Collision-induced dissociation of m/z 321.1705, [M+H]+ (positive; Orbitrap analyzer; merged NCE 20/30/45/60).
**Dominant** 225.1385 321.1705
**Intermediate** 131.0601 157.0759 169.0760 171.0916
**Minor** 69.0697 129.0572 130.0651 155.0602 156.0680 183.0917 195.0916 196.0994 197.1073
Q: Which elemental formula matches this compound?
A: C19H20N4O
Q: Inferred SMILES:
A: C1CN(c2ccnc3ccccc23)CCC1COc1cnccn1
